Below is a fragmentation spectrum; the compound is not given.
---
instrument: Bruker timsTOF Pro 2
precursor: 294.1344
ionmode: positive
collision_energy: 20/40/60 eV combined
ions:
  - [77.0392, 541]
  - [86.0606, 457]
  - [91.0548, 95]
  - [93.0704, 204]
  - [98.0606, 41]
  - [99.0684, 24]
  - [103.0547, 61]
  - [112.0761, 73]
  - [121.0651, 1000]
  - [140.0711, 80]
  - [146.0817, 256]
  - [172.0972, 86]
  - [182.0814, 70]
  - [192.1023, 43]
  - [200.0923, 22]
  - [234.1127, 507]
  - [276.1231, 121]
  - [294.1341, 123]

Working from [M+H]+: M = 294.1344 - 1.0073 = 293.1271 Da.
Against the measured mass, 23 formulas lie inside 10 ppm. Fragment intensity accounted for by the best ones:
C8H19N7O3S +0.4 ppm, 98%
C15H19NO5 +2.7 ppm, 100%
C9H20N5O4P +6.3 ppm, 98%
C15H19NO5 accounts for the largest share of fragment intensity and is selected (+2.7 ppm, RDBE 7).
MS2 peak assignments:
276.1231 C15H18NO4+, loss of water (H2O)
234.1127 C13H16NO3+, loss of acetic acid (C2H4O2)
172.0972 C8H14NO3+, loss of C7H6O2
146.0817 C6H12NO3+, loss of C9H8O2
121.0651 C8H9O+, loss of C7H11NO4
93.0704 C7H9+, loss of C8H11NO5
91.0548 C7H7+, loss of C8H13NO5
86.0606 C4H8NO+, loss of C11H12O4
77.0392 C6H5+, loss of C9H15NO5; phenyl
Fragment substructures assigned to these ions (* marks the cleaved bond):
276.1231 *C(=O)CC1COCCN1C(=O)C(C)Oc1ccccc1
234.1127 *C1COCCN1C(=O)C(C)Oc1ccccc1
172.0972 *CC1COCCN1C(=O)C(C)O*
146.0817 *N1CCOCC1CC(=O)O
We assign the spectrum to 2-[4-(2-phenoxypropanoyl)morpholin-3-yl]acetic acid, formula C15H19NO5, SMILES CC(Oc1ccccc1)C(=O)N1CCOCC1CC(=O)O.
